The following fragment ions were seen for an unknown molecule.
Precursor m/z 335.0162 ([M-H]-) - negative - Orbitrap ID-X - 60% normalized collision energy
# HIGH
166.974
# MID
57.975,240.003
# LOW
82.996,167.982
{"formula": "C14H12N2O4S2", "rdbe": "10", "groups": "ester; amide; nitrile; thioether; furan; thiophene", "smiles": "CCOC(=O)c1sc(NC(=O)c2ccco2)c(SC#N)c1C"}
